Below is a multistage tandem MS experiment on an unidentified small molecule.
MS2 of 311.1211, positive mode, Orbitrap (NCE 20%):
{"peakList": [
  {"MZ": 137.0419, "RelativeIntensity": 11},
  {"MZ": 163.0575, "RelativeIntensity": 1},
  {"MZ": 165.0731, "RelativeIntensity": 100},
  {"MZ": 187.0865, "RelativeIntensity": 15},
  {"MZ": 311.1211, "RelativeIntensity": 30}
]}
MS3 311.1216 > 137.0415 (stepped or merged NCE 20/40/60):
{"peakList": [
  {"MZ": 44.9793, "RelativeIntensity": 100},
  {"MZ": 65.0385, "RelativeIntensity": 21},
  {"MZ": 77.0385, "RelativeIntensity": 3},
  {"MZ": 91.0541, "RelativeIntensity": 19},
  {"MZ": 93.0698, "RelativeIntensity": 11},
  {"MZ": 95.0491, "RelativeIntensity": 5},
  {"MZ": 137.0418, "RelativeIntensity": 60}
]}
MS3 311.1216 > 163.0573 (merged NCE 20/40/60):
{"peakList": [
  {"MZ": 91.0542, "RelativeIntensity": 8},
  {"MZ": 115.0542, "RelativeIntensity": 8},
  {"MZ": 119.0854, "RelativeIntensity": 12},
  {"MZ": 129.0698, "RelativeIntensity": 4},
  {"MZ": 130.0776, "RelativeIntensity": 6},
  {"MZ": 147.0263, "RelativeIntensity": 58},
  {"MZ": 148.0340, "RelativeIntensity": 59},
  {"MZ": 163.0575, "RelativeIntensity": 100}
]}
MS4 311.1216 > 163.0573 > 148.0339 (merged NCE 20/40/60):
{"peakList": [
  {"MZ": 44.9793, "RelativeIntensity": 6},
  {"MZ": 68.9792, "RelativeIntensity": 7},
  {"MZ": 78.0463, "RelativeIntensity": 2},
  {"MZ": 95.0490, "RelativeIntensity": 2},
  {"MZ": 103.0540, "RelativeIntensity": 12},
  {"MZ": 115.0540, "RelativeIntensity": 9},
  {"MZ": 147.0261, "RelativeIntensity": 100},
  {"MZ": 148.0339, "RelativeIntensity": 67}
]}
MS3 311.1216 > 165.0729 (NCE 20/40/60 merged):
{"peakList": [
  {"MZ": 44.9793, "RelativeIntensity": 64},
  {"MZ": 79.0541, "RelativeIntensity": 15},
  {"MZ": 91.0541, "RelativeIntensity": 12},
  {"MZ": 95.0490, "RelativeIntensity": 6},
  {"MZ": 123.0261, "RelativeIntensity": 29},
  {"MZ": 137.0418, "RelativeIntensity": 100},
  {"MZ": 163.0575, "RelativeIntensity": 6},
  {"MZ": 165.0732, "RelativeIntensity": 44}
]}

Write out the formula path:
C18H19N2OS+ -(C10H10N2O)-> C8H9S+
C18H19N2OS+ -(C8H8N2O)-> C10H11S+ -(CH3)-> C9H8S+
C18H19N2OS+ -(C8H6N2O)-> C10H13S+
Which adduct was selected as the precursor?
[M+H]+
Neutral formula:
C18H18N2OS
Compound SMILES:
c1nc2ccccc2c(=O)n1CCCSc1ccc(C)cc1
